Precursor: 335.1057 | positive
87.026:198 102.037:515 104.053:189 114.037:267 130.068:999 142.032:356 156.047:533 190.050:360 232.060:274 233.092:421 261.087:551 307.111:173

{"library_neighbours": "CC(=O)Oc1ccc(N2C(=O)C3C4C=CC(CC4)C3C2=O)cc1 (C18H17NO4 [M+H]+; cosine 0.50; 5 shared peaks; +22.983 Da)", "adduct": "[M+H]+", "candidate_formulas": "C16H18N2O4S (-0.9 ppm), C18H19ClO4 (+3.7 ppm), C9H15FN8O3S (+3.7 ppm), C9H15F5N6S (-4.4 ppm); 46 CHNOPSFCl formulas within 5 ppm", "formula": "C16H18N2O4S", "precursor_ion": "C16H19N2O4S+", "fragments": "261.087 C13H13N2O4+; 233.092 C12H13N2O3+; 232.060 C12H10NO4+; 190.050 C10H8NO3+; 156.047 C7H10NOS+; 142.032 C6H8NOS+; 130.068 C6H12NS+; 102.037 C4H8NS+", "name": "methyl 4-(2,5-dioxo-3-thiomorpholin-4-ylpyrrolidin-1-yl)benzoate", "smiles": "COC(=O)c1ccc(N2C(=O)CC(N3CCSCC3)C2=O)cc1", "instrument": "Orbitrap ID-X", "collision_energy": "NCE 45"}
